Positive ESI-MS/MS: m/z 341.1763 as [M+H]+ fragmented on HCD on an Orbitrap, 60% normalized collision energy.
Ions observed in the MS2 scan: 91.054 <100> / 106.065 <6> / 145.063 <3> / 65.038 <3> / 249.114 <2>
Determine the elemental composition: C22H20N4
Ion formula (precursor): C22H21N4+
Which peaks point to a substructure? 91.054 = benzyl/tropylium
Canonical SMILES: c1ccc(CNc2nc(NCc3ccccc3)c3ccccc3n2)cc1
Compound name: DBeQ
